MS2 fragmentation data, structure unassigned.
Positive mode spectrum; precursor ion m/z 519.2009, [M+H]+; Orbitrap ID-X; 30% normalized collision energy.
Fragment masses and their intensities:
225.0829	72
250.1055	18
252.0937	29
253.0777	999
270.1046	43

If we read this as [M+H]+, the neutral should be 519.2009 - 1.0073 = 518.1936 Da.
Accurate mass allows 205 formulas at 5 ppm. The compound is C26H26F4N4O3 (-0.9 ppm, 14 rings plus double bonds).
Assigned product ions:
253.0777 C15H10FN2O+, loss of C11H17F3N2O2
225.0829 C11H11F2N2O+, loss of C15H16F2N2O2
Give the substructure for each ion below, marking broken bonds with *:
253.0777 *C1N=C(c2ccccc2)c2cccc(F)c2NC1=O
It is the C26H26F4N4O3 compound drawn as NC(=O)C(CC1CC1)C(CCC(F)(F)F)C(=O)NC1N=C(c2ccccc2)c2cccc(F)c2NC1=O.
Isomeric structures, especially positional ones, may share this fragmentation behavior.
